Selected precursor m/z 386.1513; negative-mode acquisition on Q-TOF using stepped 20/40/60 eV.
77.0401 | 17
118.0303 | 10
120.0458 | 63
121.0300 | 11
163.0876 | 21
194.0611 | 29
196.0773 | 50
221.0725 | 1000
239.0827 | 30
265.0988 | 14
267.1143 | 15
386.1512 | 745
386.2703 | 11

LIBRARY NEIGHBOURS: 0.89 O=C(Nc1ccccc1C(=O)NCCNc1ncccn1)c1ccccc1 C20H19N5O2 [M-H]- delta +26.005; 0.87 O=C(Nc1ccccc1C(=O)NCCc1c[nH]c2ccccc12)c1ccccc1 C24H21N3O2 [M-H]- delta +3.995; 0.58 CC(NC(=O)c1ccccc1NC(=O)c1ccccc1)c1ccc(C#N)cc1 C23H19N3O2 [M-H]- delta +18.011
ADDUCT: [M-H]-
CANDIDATE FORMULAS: C23H21N3O3 (+0.7 ppm), C12H24ClF2N7O3 (-3.0 ppm), C15H32Cl2N3O2P (-6.1 ppm), C12H24ClF6N5 (-10.0 ppm); 97 CHNOPSFCl formulas within 10 ppm
FORMULA: C23H21N3O3
SMILES: O=C(NCCNC(=O)c1ccccc1NC(=O)c1ccccc1)c1ccccc1
NAME: N-(2-{[2-(phenylformamido)ethyl]carbamoyl}phenyl)benzamide
